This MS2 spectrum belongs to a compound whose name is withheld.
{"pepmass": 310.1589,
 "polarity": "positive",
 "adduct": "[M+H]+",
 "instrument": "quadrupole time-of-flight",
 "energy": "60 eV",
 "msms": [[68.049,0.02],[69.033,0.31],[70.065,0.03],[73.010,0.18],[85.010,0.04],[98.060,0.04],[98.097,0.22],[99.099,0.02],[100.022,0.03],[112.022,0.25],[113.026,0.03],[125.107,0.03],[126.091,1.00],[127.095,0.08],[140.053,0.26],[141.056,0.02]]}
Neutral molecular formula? C15H23N3O2S. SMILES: CCC(NC(=O)C(CC)N1CCCC1=O)c1ncc(C)s1.
